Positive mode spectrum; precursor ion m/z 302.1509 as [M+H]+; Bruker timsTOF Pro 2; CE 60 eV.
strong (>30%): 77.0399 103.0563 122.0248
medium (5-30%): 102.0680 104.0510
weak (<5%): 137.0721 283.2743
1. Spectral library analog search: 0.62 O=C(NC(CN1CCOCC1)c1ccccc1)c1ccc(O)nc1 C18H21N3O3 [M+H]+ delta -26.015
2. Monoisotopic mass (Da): 301.1426
3. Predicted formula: C16H19N3O3
4. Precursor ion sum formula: C16H20N3O3+
5. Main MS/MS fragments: 77.0399 C6H5+
6. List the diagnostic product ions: 77.0399 = phenyl
7. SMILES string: CCCN(CC(=O)O)C(=O)c1nn(-c2ccccc2)cc1C
8. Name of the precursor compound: 2-[1-(4-methyl-1-phenyl-1H-pyrazol-3-yl)-N-propylformamido]acetic acid
